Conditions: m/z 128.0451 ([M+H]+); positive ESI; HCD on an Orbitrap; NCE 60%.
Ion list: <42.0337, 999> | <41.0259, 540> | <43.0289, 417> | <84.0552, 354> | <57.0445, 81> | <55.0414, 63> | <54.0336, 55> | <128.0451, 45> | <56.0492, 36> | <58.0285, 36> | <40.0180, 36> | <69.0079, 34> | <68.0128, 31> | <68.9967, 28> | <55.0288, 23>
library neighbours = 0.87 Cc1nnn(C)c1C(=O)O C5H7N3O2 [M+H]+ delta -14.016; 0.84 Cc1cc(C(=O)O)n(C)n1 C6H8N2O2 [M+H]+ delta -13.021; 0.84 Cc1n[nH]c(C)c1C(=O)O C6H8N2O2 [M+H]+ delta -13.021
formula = C4H5N3O2
fragments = 84.0552 C3H6N3+
